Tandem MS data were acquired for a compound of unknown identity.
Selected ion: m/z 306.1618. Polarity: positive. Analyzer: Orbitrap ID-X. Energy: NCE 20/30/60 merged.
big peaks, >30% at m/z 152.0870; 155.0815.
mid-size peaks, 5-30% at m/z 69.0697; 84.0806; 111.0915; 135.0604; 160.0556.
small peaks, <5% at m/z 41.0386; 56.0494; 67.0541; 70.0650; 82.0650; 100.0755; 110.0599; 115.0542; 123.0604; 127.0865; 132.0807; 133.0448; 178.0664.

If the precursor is [M+H]+, then M = 306.1618 - 1.0073 = 305.1545 Da.
5 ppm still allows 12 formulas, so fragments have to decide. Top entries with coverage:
C7H22F2N7O2P +1.5 ppm, 58%
C16H20FN3O2 +1.9 ppm, 100%
C13H21F2N3O3 -1.9 ppm, 90%
Fragments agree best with C16H20FN3O2, which has 8 rings plus double bonds and a +1.9 ppm error.
With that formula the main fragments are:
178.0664 C10H9FNO+, loss of C6H12N2O
160.0556 C10H7FN+, loss of C6H14N2O2
155.0815 C7H11N2O2+, loss of C9H10FN
152.0870 C9H11FN+, loss of C7H10N2O2
135.0604 C9H8F+, loss of C7H13N3O2
127.0865 C6H11N2O+, loss of C10H10FNO
111.0915 C6H11N2+, loss of C10H10FNO2
84.0806 C5H10N+, loss of C11H11FN2O2
69.0697 C5H9+, loss of C11H12FN3O2
Fragment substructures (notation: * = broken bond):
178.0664 *C(=O)N1CCc2c(F)cccc2C1
155.0815 *C(=O)NC1CCCCNC1=O
152.0870 *N1CCc2c(F)cccc2C1
135.0604 *CCc1c(F)cccc1C*
Formula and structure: C16H20FN3O2; O=C1NCCCCC1NC(=O)N1CCc2c(F)cccc2C1
Mirror-image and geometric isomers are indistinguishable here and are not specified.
